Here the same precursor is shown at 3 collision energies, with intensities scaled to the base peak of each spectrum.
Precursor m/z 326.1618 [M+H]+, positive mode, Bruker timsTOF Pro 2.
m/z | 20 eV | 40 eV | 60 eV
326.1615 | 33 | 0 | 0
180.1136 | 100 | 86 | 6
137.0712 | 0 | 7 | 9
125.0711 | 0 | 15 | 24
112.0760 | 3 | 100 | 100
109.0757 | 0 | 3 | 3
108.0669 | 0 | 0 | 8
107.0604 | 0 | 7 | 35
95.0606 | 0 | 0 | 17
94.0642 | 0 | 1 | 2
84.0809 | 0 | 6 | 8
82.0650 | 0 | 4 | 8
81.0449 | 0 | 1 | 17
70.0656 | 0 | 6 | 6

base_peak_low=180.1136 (C9H14N3O+); base_peak_high=112.0760 (C6H10NO+)
{"formula": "C17H19N5O2", "smiles": "c1(CN2CCOC(Cn3cccn3)C2)nnc(-c2ccccc2)o1"}
